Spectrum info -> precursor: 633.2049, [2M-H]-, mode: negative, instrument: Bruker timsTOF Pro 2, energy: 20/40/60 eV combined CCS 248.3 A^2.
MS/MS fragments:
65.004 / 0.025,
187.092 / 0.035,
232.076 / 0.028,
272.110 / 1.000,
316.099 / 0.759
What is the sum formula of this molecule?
C17H16FNO4
Canonical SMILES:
CN(C(=O)c1cc(C(=O)O)co1)C(c1ccc(F)cc1)C1CC1
